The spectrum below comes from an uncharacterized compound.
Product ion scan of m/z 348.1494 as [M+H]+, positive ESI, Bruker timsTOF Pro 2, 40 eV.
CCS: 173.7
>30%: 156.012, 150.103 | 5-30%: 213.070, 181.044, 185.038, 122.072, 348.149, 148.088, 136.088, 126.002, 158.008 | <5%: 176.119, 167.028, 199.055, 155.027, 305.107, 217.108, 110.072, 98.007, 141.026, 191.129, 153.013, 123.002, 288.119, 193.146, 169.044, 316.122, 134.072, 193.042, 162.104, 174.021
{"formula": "C16H21N5O2S", "smiles": "COCc1nc(C(=O)N2CCCN(c3ccc(C)nn3)CC2)cs1"}
